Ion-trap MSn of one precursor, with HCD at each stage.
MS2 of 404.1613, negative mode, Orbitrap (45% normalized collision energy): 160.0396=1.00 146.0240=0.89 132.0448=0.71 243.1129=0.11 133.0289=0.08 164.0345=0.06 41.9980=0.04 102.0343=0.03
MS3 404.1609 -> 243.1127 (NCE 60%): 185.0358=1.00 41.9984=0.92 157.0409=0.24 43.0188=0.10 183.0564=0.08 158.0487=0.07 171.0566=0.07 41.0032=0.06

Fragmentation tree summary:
C23H22N3O4- -(C9H7NO2)-> C14H15N2O2-
Adduct: [M-H]-
Formula: C23H23N3O4
Smiles: CC(C)CN1C(=O)CCc2cc(NC(=O)CN3C(=O)c4ccccc4C3=O)ccc21
